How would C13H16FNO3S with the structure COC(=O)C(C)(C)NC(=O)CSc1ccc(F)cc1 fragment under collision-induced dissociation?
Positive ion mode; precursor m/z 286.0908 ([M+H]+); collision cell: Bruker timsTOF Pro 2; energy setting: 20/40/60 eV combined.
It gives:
69.034|2 [C4H5O+], 73.065|3 [C4H9O+], 101.060|3 [C5H9O2+], 109.044|2 [C7H6F+], 118.087|100 [C5H12NO2+], 141.017|46 [C7H6FS+], 189.053|4, 189.057|7, 226.070|65 [C11H13FNOS+], 254.065|4 [C12H13FNO2S+]
